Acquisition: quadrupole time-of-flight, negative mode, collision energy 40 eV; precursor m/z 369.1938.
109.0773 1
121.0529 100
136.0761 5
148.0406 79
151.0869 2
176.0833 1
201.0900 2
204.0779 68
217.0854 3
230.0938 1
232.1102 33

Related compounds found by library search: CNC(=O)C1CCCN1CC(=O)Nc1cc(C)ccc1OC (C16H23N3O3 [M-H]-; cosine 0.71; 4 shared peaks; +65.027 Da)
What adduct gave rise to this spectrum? [M-H]-
Formula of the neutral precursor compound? C20H26N4O3
How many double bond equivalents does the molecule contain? 10
State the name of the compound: 1-(3-ethyl-1-methyl-1H-pyrazole-4-carbonyl)-N-(2-methoxy-5-methylphenyl)pyrrolidine-2-carboxamide
Structure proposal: CCc1nn(C)cc1C(=O)N1CCCC1C(=O)Nc1cc(C)ccc1OC
